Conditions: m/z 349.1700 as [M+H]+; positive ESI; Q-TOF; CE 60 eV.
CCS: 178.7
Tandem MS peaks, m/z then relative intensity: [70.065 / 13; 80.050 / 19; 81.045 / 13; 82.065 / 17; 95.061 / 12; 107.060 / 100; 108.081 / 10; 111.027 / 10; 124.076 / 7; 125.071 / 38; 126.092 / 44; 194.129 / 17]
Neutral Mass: 348.1620
Precursor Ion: C17H25N4O2S+
Fragments: 194.129 C10H16N3O+; 126.092 C7H12NO+; 125.071 C6H9N2O+; 107.060 C6H7N2+; 82.065 C5H8N+; 81.045 C4H5N2+; 80.050 C5H6N+; 70.065 C4H8N+
Formula: C17H24N4O2S
Rdbe: 8
Groups: amide; tertiary amine; morpholine; thiophene; pyrazole
Name: 2-{2-[(1H-pyrazol-1-yl)methyl]morpholin-4-yl}-N-[2-(thiophen-2-yl)ethyl]propanamide
Smiles: CC(C(=O)NCCc1cccs1)N1CCOC(Cn2cccn2)C1
